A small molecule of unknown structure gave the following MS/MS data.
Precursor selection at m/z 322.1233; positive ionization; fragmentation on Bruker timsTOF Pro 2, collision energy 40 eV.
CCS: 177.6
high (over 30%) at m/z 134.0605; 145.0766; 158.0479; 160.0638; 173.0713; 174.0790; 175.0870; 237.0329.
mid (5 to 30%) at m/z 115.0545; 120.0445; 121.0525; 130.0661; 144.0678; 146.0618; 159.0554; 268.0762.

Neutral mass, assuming [M+H]+: 322.1233 - 1.0073 = 321.1160 Da.
10 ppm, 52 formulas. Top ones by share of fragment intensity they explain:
C10H14F3N7O2 -0.3 ppm, 80%
C15H17ClFN5 +1.2 ppm, 100%
C13H13F2N7O +3.3 ppm, 97%
C15H19N3O3S +4.1 ppm, 97%
C9H20N7O2PS +7.3 ppm, 96%
Peak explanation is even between C15H19N3O3S and C15H17ClFN5. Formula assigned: C15H19N3O3S (+4.1 ppm, RDBE 8).
Working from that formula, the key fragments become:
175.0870 C10H11N2O+, loss of C5H9NO2S
174.0790 C10H10N2O+, loss of C5H10NO2S
173.0713 C10H9N2O+, loss of C5H11NO2S
160.0638 C9H8N2O+, loss of C6H12NO2S
158.0479 C9H6N2O+, loss of C6H14NO2S
Structural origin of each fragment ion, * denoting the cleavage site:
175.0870 *c1cnn(-c2ccccc2OC)c1
174.0790 *c1cnn(-c2ccccc2OC)c1
173.0713 *c1cnn(-c2ccccc2OC)c1
160.0638 *Oc1ccccc1-n1cc(*)cn1
The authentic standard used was N-(cyclopropylmethyl)-1-(2-methoxyphenyl)-N-methyl-1H-pyrazole-4-sulfonamide, C15H19N3O3S, SMILES COc1ccccc1-n1cc(S(=O)(=O)N(C)CC2CC2)cn1.
